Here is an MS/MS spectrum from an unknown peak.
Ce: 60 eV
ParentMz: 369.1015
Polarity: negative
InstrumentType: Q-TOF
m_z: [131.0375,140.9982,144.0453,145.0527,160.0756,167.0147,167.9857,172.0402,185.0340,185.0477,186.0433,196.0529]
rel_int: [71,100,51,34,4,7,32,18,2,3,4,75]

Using [M-H]-, the arithmetic 369.1015 + 1.0073 gives 370.1088 Da for M.
Accurate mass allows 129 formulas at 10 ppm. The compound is C20H19ClN2O3 (+1.0 ppm, 12 rings plus double bonds).
Peak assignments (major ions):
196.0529 C10H11ClNO-, loss of C10H7NO2
172.0402 C10H6NO2-, loss of C10H12ClNO
167.9857 C7H3ClNO2-, loss of C13H15NO
167.0147 C11H3O2-, loss of C9H15ClN2O
160.0756 C10H10NO-, loss of C10H8ClNO2
144.0453 C9H6NO-, loss of C11H12ClNO2
140.9982 C9HO2-, loss of C11H17ClN2O
These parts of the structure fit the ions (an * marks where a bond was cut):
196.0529 *N1CC(CC)Oc2c(Cl)cccc21
172.0402 *C(=O)Cc1ccc2c(c1)NC(=O)C2
160.0756 *c1cccc2c1OC(CC)CN2*
144.0453 *Cc1ccc2c(c1)NC(=O)C2
All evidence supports C20H19ClN2O3 with the connectivity CCC1CN(C(=O)Cc2ccc3c(c2)NC(=O)C3)c2cccc(Cl)c2O1.
